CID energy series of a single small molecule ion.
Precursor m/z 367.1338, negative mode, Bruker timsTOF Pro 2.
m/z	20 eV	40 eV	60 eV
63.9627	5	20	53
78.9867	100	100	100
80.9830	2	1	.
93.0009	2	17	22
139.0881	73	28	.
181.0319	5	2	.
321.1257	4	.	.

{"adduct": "[M+HCOO]-", "fragments": "139.0881 C7H11N2O-, 93.0009 C2H5O2S-, 78.9867 CH3O2S-, 63.9627 O2S-", "formula": "C16H22N2O3S", "smiles": "CS(=O)(=O)CC(NC(=O)NC1C=CCCC1)c1ccccc1"}
